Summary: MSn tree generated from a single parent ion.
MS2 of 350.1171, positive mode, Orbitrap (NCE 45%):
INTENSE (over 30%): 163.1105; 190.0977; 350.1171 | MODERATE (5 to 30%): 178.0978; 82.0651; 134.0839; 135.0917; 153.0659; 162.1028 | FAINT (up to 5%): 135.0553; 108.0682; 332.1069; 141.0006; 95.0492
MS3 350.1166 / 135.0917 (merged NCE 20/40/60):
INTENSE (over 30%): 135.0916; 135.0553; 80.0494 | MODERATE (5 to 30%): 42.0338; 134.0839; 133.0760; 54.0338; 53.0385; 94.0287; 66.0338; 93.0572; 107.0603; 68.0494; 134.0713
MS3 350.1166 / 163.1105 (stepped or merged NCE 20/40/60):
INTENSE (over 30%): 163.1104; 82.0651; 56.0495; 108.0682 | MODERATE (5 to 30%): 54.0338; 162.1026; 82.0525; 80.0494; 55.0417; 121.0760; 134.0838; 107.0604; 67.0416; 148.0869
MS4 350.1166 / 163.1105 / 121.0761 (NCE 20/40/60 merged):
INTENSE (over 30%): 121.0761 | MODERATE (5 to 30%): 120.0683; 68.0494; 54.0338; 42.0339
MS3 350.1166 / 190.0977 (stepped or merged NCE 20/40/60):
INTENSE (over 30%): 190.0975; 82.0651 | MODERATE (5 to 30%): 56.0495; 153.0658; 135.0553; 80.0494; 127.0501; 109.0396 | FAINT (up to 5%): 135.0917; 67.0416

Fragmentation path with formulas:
C16H20N3O4S+, minus C8H9NO4S gives C8H11N2+
C16H20N3O4S+, minus C7H7O4S gives C9H13N3+, minus C2H4N gives C7H9N2+
C16H20N3O4S+, minus C6H8O3S gives C10H12N3O+
1. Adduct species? [M+H]+
2. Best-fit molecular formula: C16H19N3O4S
3. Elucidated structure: Cc1[nH]c(C2CCN(S(=O)(=O)c3ccccc3)CC2)nc1C(=O)O
